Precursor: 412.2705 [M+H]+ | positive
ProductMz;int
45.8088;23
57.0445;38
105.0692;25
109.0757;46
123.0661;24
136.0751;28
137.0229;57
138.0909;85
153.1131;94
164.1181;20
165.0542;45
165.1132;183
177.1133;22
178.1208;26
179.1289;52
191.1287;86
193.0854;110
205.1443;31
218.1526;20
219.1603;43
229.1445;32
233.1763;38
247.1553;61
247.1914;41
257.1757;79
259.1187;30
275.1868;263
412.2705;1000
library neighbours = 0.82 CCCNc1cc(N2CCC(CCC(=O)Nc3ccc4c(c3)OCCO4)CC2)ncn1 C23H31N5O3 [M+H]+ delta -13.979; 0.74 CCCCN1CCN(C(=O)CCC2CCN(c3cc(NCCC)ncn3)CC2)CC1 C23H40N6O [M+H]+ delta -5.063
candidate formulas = C23H33N5O2 (-0.5 ppm), C15H37N7O4S (+1.1 ppm), C20H42FNO2S2 (-2.1 ppm); 19 CHNOPSFCl formulas within 5 ppm
formula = C23H33N5O2
fragments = 275.1868 C15H23N4O+; 257.1757 C15H21N4+; 247.1553 C13H19N4O+; 191.1287 C10H15N4+; 179.1289 C9H15N4+; 165.1132 C8H13N4+; 153.1131 C7H13N4+; 138.0909 C8H12NO+
groups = amide, benzene ring, piperidine, pyrimidine
smiles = CCOc1ccc(NC(=O)CCC2CCN(c3cc(NCCC)ncn3)CC2)cc1
name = N-(4-ethoxyphenyl)-3-{1-[6-(propylamino)pyrimidin-4-yl]piperidin-4-yl}propanamide
instrument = Orbitrap ID-X
collision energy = merged NCE 20/60
